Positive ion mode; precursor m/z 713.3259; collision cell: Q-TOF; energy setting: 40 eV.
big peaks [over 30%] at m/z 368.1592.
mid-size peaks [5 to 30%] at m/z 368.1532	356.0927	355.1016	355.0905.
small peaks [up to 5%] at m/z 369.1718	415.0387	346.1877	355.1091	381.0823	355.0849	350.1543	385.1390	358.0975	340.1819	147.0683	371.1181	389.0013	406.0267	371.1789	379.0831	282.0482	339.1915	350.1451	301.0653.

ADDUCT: [2M+Na]+
FORMULA: C18H23N3O4
RDBE: 9
SMILES: COc1ccc(N2CC(C(=O)N(C)C3CCN(C)C3=O)CC2=O)cc1
